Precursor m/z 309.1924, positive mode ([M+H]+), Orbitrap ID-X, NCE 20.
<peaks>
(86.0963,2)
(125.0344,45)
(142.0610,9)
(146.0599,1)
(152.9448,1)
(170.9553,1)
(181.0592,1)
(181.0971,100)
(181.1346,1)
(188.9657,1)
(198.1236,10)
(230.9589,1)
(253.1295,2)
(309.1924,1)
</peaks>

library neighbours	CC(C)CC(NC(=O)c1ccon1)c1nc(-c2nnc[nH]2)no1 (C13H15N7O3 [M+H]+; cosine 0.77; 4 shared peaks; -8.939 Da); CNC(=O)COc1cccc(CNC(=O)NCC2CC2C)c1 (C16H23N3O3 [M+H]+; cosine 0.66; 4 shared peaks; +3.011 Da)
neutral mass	308.1848
candidate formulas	C15H24N4O3 (+0.9 ppm), C15H32O2S2 (+2.4 ppm), C10H25ClN8O (+3.7 ppm); 7 CHNOPSFCl formulas within 5 ppm
formula	C15H24N4O3
precursor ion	C15H25N4O3+
fragments	198.1236 C9H16N3O2+; 181.0971 C9H13N2O2+; 142.0610 C5H8N3O2+; 125.0344 C5H5N2O2+
smiles	CC(C)(C)n1cc(CNC(=O)NCC2CCC2)c(=O)[nH]c1=O
